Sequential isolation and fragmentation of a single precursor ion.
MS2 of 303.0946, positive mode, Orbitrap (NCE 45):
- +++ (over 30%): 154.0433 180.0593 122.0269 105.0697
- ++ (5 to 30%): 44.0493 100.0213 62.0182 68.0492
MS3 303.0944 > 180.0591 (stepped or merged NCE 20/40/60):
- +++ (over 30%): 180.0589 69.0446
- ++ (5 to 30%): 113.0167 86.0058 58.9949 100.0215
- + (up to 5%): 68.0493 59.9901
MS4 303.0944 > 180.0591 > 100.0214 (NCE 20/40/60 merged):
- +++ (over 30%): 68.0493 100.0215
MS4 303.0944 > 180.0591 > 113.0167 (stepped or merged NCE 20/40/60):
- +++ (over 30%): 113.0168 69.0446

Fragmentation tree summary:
C11H19N4O2S2+ -(C3H9NO2S)-> C8H10N3S+ -(C4H4N2)-> C4H6NS+
C11H19N4O2S2+ -(C3H9NO2S)-> C8H10N3S+ -(C4H5N)-> C4H5N2S+
Q: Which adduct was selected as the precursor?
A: [M+H]+
Q: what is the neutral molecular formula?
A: C11H18N4O2S2
Q: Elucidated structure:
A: CN(CC1CN(c2nc(C3CC3)ns2)C1)S(C)(=O)=O
Q: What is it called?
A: N-{[1-(3-cyclopropyl-1,2,4-thiadiazol-5-yl)azetidin-3-yl]methyl}-N-methylmethanesulfonamide
